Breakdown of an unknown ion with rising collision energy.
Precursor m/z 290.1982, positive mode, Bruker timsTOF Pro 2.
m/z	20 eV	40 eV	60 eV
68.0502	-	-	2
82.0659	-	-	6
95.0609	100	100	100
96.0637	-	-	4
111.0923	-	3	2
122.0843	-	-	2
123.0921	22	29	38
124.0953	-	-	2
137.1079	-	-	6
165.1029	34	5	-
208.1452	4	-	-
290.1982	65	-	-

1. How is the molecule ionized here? [M+H]+
2. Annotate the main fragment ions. 165.1029 C9H13N2O+, 123.0921 C7H11N2+, 95.0609 C5H7N2+
3. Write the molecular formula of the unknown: C15H23N5O
4. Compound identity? N-methyl-N-[(1-methyl-1H-pyrazol-4-yl)methyl]-3-(1,3,5-trimethyl-1H-pyrazol-4-yl)propanamide
5. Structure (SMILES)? Cc1nn(C)c(C)c1CCC(=O)N(C)Cc1cnn(C)c1
